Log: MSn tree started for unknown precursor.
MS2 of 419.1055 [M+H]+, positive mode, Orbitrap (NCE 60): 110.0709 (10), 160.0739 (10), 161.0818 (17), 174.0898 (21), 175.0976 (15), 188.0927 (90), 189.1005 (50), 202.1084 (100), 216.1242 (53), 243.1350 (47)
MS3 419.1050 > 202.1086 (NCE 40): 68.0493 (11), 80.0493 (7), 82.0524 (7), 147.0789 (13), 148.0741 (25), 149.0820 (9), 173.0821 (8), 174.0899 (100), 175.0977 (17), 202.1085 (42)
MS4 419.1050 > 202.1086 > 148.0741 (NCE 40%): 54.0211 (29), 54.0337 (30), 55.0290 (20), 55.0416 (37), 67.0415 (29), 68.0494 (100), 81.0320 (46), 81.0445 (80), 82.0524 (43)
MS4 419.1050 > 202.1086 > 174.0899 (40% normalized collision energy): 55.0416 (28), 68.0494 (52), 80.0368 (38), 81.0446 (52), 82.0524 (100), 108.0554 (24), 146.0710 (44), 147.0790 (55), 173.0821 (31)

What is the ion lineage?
C18H20ClN6O2S+ -(C8H8ClNO2S)-> C10H12N5+ -(C3H4N)-> C7H8N4+
C18H20ClN6O2S+ -(C8H8ClNO2S)-> C10H12N5+ -(CH2N)-> C9H10N4+
formula	C18H19ClN6O2S
smiles	O=S(=O)(c1cccc(Cl)c1)N1CCN(c2cnn3c(C4CC4)nnc3c2)CC1
name	1-(3-CHLOROBENZENESULFONYL)-4-{3-CYCLOPROPYL-[1,2,4]TRIAZOLO[4,3-B]PYRIDAZIN-7-YL}PIPERAZINE
